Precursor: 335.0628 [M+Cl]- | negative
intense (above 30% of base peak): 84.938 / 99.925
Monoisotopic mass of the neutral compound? 300.0932
What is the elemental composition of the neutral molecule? C16H16N2O2S
Instrument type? Orbitrap ID-X
Collision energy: NCE 60
